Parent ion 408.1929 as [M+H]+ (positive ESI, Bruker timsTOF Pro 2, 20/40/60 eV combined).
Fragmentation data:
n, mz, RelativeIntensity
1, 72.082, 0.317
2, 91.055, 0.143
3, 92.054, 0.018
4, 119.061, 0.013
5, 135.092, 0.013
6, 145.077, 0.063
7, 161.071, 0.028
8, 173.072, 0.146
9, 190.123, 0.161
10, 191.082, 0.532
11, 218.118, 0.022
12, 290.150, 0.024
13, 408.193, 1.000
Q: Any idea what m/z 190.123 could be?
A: C12H16NO+
Q: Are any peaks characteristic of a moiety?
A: 91.055 = benzyl/tropylium, 72.082 = valine immonium
Q: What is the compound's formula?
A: C23H25N3O4
Q: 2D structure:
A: Cc1ccc2nc(COC(=O)C(NC(=O)Cc3ccccc3)C(C)C)cc(=O)n2c1
